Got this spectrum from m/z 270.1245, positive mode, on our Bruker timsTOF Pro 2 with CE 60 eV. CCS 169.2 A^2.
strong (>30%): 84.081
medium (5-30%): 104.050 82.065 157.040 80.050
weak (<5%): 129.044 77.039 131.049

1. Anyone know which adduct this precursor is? [M+H]+
2. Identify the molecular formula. C15H15N3O2
3. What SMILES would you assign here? c1ccc2oc(-c3noc(C4CCCNC4)n3)cc2c1
